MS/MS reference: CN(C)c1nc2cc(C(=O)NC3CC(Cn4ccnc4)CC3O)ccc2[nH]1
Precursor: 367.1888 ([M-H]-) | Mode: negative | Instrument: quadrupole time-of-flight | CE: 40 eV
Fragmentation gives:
w (up to 5%):
67.031
m (5 to 30%):
349.178, 203.094, 159.079, 145.065
s (over 30%):
367.189, 185.084, 160.088
